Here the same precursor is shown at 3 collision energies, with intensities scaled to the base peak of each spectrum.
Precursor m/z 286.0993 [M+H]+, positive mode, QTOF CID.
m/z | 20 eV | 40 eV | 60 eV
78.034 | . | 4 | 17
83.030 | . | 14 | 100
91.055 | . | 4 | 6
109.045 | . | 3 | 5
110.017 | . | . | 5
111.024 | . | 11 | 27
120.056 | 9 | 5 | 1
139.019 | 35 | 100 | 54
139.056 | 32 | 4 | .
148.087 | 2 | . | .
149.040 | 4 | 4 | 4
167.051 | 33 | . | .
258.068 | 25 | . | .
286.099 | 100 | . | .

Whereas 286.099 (C15H13FN3O2+) is the most intense fragment under gentle conditions, 83.030 (C5H4F+) prevails under harsh ones.
1. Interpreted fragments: 258.068 C13H9FN3O2+, 139.056 C8H8FO+, 111.024 C6H4FO+, 83.030 C5H4F+
2. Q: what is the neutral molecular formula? C15H12FN3O2
3. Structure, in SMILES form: CCOc1c(F)cccc1-c1nc(-c2ccccn2)no1
4. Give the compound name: 2-[5-(2-ethoxy-3-fluorophenyl)-1,2,4-oxadiazol-3-yl]pyridine
